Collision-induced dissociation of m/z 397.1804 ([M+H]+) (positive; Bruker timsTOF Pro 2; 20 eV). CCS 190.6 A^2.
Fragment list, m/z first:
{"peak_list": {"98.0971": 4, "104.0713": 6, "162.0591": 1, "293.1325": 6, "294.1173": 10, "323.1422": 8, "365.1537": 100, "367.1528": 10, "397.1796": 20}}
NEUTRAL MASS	396.1719
PRECURSOR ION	C19H29N2O5S+
FRAGMENTS	365.1537 C18H25N2O4S+; 323.1422 C16H23N2O3S+; 294.1173 C15H20NO3S+; 293.1325 C15H21N2O2S+; 104.0713 C4H10NO2+
NEUTRAL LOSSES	CH4O (methanol) to 365.1537, C3H6O2 (C3H6O2 (methyl acetate or propionic acid)) to 323.1422
FORMULA	C19H28N2O5S
RDBE	7
GROUPS	ester; amide; methoxy; sulfonamide; benzene ring
SMILES	COC(=O)CCNC(=O)CCc1ccc(S(=O)(=O)N2CCCCCC2)cc1
